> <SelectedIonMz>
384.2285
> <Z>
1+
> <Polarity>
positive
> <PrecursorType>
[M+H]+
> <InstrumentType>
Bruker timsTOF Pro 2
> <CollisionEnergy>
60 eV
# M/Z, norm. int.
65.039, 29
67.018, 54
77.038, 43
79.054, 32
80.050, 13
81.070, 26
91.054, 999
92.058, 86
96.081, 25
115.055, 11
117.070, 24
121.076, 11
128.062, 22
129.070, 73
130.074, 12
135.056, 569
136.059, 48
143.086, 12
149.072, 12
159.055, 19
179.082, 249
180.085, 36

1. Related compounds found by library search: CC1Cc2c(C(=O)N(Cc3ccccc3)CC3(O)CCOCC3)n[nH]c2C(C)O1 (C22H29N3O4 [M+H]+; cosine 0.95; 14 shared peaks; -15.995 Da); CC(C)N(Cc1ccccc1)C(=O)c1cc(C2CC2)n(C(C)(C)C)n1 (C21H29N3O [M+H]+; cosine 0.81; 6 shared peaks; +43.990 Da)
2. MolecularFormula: C22H29N3O3
3. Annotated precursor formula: C22H30N3O3+
4. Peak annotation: 179.082 C9H11N2O2+, 135.056 C7H7N2O+, 91.054 C7H7+
5. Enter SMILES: CC1Cc2c(C(=O)N(Cc3ccccc3)CC3(O)CCCC3)n[nH]c2C(C)O1
